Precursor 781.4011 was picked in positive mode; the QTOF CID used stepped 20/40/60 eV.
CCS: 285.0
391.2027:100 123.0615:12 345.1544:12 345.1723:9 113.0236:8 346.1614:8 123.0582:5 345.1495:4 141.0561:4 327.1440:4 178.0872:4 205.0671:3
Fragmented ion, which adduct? [2M+H]+. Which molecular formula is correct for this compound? C21H27FN2O4. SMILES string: CCOC(=O)C1(C(=O)N2CCC(C(=O)NCc3ccc(C)c(F)c3)CC2)CC1.
